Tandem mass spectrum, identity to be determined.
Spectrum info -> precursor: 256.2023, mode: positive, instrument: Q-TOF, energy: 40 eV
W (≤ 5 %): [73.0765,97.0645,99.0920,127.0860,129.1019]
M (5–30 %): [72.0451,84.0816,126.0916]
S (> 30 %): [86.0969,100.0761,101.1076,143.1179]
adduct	[M+H]+
formula	C13H25N3O2
smiles	CC(=O)N1CCCN(C(=O)C(N)CC(C)C)CC1
